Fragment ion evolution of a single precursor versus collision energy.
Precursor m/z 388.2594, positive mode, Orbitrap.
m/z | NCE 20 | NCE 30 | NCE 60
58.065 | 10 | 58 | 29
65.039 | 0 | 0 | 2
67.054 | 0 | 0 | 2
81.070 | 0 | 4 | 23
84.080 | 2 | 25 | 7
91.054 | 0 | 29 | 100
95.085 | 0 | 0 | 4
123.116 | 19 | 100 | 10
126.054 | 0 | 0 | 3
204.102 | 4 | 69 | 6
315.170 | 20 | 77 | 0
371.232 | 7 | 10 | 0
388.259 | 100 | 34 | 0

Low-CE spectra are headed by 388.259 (C22H34N3O3+); high-CE spectra are headed by 91.054 (C7H7+).
Question: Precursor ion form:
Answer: [M+H]+
Question: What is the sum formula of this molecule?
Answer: C22H33N3O3
Question: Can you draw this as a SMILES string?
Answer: CC1OCC(=O)N(Cc2ccccc2)C1C(=O)NC1CC(C)(C)NC(C)(C)C1
